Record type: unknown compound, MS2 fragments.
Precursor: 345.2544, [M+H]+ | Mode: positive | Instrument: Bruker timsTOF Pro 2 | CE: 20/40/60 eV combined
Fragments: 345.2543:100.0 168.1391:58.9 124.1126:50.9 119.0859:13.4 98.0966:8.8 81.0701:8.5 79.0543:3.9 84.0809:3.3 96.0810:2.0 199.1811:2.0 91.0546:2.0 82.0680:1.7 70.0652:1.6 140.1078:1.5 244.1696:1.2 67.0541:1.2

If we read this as [M+H]+, the neutral should be 345.2544 - 1.0073 = 344.2471 Da.
Against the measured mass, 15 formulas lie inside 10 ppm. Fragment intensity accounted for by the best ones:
C18H33FN2O3 -1.2 ppm, 89%
C21H32N2O2 +2.2 ppm, 99%
C14H29FN8O +6.6 ppm, 99%
C18H36N2O2S -7.6 ppm, 89%
Result: C21H32N2O2 (+2.2 ppm, RDBE 7). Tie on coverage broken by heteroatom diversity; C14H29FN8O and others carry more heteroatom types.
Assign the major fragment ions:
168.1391 C10H18NO+, loss of C11H15NO
124.1126 C8H14N+, loss of C13H19NO2
119.0859 C9H11+, loss of C12H22N2O2
98.0966 C6H12N+, loss of C15H21NO2
81.0701 C6H9+, loss of C15H24N2O2
Fragment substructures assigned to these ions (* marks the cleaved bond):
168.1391 *C1CCN(C2CCOCC2)CC1
119.0859 *Cc1cc(C)ccc1C
Confirmed: Cc1ccc(C)c(CC(=O)N(C)C2CCN(C3CCOCC3)CC2)c1 (C21H32N2O2).
